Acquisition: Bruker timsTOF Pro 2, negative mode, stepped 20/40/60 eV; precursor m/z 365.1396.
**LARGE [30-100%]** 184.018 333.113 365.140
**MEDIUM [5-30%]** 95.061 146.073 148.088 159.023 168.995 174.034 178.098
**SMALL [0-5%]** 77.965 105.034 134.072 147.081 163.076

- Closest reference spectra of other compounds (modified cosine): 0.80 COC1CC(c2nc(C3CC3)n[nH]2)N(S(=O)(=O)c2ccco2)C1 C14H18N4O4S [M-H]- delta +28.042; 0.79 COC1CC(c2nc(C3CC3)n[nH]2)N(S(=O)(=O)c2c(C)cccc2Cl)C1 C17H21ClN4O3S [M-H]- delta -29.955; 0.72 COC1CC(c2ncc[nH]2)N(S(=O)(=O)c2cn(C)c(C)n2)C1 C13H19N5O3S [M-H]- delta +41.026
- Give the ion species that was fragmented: [M-H]-
- Give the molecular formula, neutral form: C15H22N6O3S
- For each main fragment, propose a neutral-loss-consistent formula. 333.113 C14H17N6O2S-, 184.018 C6H6N3O2S-, 178.098 C9H12N3O-, 159.023 C5H7N2O2S-, 146.073 C8H8N3-
- Which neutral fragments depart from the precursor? CH4O (methanol) to 333.113
- Structure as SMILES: COC1CC(c2nc(C3CC3)n[nH]2)N(S(=O)(=O)c2cnn(C)c2C)C1
